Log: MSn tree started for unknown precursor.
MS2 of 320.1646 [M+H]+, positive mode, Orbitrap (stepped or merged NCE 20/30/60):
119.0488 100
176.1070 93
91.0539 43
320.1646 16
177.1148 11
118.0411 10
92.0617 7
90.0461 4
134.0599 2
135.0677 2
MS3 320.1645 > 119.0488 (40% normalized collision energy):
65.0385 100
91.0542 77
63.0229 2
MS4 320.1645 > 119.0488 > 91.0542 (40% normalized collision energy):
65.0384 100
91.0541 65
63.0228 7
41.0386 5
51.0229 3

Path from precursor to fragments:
C21H22NO2+ -(C13H15NO)-> C8H7O+ -(CO)-> C7H7+
Formula	C21H21NO2
Smiles	CCCNC(=O)c1cccc(COc2ccc3ccccc3c2)c1
